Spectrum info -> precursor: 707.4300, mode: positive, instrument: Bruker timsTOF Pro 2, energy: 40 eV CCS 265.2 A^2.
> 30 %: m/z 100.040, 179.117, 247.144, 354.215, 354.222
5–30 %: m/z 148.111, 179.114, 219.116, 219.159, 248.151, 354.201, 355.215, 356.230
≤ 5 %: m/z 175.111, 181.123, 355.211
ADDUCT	[2M+H]+
FORMULA	C21H27N3O2
FRAGMENTS	247.144 C14H19N2O2+; 179.117 C10H15N2O+; 148.111 C10H14N+; 100.040 C4H6NO2+
GROUPS	amide; aniline nitrogen; benzene ring
NAME	N-methyl-N-{[(4-methylphenyl)carbamoyl]methyl}-2-{[2-(propan-2-yl)phenyl]amino}acetamide
SMILES	Cc1ccc(NC(=O)CN(C)C(=O)CNc2ccccc2C(C)C)cc1
